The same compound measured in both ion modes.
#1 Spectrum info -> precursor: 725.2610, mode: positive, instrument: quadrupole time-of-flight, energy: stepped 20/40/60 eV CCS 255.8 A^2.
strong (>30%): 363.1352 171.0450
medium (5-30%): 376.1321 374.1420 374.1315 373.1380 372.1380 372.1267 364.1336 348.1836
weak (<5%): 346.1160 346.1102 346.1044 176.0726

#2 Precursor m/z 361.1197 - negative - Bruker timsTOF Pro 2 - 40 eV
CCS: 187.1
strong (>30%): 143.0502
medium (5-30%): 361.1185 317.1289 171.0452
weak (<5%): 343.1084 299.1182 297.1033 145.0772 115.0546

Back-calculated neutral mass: 362.1269 from 725.2610 as [2M+H]+; 362.1270 from 361.1197 as [M-H]-.
Which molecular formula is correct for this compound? C21H18N2O4. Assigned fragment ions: from the [M-H]- precursor, 317.1289 C20H17N2O2-; 171.0452 C11H7O2-; 143.0502 C10H7O-; 115.0546 C9H7-. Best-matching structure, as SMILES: O=C(NCc1cccc(N2CCOC2=O)c1)c1cc2ccccc2cc1O.
